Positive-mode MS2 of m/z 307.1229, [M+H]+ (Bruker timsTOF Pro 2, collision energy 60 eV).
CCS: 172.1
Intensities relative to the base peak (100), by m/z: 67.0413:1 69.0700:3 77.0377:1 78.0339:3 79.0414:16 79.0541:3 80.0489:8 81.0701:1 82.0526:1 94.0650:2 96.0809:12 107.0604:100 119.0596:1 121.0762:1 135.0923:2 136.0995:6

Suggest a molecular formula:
C14H18N4O2S
Canonical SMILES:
CC1CCCc2nc(S(=O)(=O)N(C)c3cccnc3)cn21
